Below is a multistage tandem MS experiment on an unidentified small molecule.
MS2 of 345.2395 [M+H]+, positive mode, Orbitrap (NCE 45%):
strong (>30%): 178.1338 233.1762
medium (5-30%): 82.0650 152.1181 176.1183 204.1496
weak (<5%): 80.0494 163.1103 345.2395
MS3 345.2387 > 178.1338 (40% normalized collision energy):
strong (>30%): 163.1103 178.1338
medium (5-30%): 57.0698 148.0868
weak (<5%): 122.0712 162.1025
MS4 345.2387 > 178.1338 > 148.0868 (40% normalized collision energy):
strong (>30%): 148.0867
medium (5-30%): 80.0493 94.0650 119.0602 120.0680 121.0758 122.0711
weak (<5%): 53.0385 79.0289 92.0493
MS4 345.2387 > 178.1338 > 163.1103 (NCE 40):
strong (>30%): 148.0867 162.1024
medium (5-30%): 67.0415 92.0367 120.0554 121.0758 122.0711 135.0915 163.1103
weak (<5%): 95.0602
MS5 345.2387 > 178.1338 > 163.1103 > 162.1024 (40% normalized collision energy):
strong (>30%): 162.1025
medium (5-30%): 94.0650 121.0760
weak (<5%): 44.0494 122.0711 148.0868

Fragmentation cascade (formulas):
C18H29N6O+ -(C8H13N3O)-> C10H16N3+ -(C2H6)-> C8H10N3+
C18H29N6O+ -(C8H13N3O)-> C10H16N3+ -(CH3)-> C9H13N3+ -(H)-> C9H12N3+
FORMULA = C18H28N6O
SMILES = n1nc(C(C)(C)C)ccc1N1CCN(Cc2nc(C(C)C)no2)CC1
